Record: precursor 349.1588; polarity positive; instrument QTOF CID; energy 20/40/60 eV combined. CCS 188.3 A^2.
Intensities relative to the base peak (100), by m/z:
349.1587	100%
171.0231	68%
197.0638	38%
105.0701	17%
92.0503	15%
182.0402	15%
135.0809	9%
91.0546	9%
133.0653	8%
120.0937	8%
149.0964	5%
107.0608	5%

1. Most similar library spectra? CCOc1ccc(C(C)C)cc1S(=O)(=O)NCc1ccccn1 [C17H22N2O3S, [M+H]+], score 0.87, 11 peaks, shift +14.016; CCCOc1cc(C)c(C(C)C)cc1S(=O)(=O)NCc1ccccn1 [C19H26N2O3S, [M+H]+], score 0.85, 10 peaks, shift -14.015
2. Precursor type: [M+H]+
3. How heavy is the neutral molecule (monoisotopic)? 348.1508
4. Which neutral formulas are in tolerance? C15H25FN2O4S (-1.1 ppm), C13H19F3N6O2 (-1.8 ppm), C18H24N2O3S (+2.2 ppm); 67 CHNOPSFCl formulas within 10 ppm
5. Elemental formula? C18H24N2O3S
6. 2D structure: CCOc1cc(C)c(C(C)C)cc1S(=O)(=O)NCc1ccccn1
7. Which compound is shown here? 2-ethoxy-4-methyl-5-(propan-2-yl)-N-[(pyridin-2-yl)methyl]benzene-1-sulfonamide
